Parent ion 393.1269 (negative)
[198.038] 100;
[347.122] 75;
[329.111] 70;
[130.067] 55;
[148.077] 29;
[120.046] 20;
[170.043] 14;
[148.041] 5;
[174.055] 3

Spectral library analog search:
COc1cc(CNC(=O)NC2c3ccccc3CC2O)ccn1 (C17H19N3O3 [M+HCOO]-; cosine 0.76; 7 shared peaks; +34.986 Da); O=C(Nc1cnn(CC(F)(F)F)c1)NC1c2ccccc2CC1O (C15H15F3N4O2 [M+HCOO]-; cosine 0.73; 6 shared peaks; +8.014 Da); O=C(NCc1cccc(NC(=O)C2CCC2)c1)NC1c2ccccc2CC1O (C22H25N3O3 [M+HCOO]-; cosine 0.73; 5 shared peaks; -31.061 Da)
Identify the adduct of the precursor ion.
[M+HCOO]-
Formula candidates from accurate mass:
C18H18F2N2O3 (+0.4 ppm), C8H16F4N8O3 (+1.6 ppm), C13H27ClF2N2S2 (+4.2 ppm), C16H26ClO4P (+8.5 ppm), C15H28Cl2F2S (+8.7 ppm); 84 CHNOPSFCl formulas within 10 ppm
What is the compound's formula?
C18H18F2N2O3
What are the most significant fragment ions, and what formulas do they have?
347.122 C18H17F2N2O3-, 329.111 C18H15F2N2O2-, 198.038 C9H6F2NO2-
Structure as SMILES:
C1(NC(=O)NCc2cccc(OC(F)F)c2)c2ccccc2CC1O
Instrument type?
Bruker timsTOF Pro 2
Collision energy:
20/40/60 eV combined
Collision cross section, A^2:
189.1
